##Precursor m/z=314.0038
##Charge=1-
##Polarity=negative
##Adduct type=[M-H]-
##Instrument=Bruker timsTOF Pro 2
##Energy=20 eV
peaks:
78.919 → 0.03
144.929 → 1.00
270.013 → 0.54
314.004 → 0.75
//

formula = C12H14BrNO4
diagnostic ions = 78.919 = bromide
rdbe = 6
smiles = CC1CCC(C(=O)O)CN1C(=O)c1occc1Br
